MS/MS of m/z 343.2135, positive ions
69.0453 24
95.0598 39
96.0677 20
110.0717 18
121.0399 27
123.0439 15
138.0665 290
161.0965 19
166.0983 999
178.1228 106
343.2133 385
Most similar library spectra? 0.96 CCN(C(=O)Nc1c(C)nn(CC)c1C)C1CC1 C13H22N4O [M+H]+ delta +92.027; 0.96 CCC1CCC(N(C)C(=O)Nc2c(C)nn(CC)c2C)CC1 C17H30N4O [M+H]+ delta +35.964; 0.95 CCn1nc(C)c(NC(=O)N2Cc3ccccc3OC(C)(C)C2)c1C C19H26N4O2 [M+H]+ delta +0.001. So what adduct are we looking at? [M+H]+. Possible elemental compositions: C13H32Cl2N6 (-1.0 ppm), C19H26N4O2 (+1.9 ppm), C11H31ClN8S (-5.5 ppm), C18H30O6 (+5.8 ppm), C14H32FN2O4P (-6.3 ppm); 35 CHNOPSFCl formulas within 10 ppm. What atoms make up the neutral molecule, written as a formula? C19H26N4O2. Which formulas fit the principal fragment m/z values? 178.1228 C11H16NO+; 166.0983 C8H12N3O+; 138.0665 C6H8N3O+. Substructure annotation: methoxy; urea; benzene ring; pyrrolidine; pyrazole. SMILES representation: CCn1nc(C)c(NC(=O)N2CCC(c3ccc(OC)cc3)C2)c1C. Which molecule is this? N-(1-ethyl-3,5-dimethyl-1H-pyrazol-4-yl)-3-(4-methoxyphenyl)pyrrolidine-1-carboxamide. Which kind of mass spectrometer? Bruker timsTOF Pro 2. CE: stepped 20/40/60 eV. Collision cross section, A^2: 195.4.
